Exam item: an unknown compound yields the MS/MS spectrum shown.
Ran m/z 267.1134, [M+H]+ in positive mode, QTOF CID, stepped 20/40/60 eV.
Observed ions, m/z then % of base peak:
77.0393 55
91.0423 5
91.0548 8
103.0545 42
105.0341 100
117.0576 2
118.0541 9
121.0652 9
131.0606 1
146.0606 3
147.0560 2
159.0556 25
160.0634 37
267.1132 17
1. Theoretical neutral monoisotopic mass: 266.1055
2. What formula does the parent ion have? C16H15N2O2+
3. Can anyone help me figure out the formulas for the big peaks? 160.0634 C9H8N2O+, 159.0556 C9H7N2O+, 121.0652 C8H9O+, 118.0541 C7H6N2+, 105.0341 C7H5O+, 103.0545 C8H7+, 91.0548 C7H7+, 77.0393 C6H5+
4. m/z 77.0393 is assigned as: C6H5+
5. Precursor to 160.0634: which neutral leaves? C7H7O
6. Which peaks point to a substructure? 77.0393 = phenyl
7. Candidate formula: C16H14N2O2
8. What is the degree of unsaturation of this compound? 11
9. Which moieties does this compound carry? benzene ring
10. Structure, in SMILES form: Cc1cccc(OCc2nnc(-c3ccccc3)o2)c1
11. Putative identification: 2-[(3-methylphenoxy)methyl]-5-phenyl-1,3,4-oxadiazole
